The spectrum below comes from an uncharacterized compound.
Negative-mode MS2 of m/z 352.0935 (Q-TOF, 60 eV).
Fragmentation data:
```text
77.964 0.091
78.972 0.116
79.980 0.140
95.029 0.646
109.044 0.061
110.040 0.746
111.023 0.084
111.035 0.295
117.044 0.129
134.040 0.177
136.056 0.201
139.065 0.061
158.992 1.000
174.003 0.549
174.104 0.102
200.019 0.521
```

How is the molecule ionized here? [M-H]-
Exact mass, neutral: 353.1010
Elemental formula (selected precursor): C16H16F2N3O2S-
Which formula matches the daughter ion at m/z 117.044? C7H5N2-
What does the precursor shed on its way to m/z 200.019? C8H9FN2
Formula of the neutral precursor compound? C16H17F2N3O2S
Which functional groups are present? aniline nitrogen, sulfonamide, benzene ring, pyridine, piperidine, aryl fluoride
Candidate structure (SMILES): O=S(=O)(NC1CCN(c2ncccc2F)CC1)c1ccc(F)cc1
